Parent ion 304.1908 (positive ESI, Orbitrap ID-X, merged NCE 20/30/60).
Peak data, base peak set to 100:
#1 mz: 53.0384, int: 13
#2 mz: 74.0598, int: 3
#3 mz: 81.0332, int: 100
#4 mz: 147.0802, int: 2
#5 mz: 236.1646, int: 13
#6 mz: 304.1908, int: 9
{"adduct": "[M+H]+", "neutral_mass": "303.1834", "precursor_ion": "C18H26NO3+", "formula": "C18H25NO3", "smiles": "Cc1ccc(C(C)C)c(OCC(O)CNCc2ccco2)c1"}
